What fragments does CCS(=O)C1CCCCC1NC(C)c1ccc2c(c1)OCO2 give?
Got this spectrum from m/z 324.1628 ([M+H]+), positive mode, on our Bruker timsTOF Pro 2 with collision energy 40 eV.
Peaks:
176.111 4
149.060 100
119.049 33
98.097 27
91.054 21
81.070 7
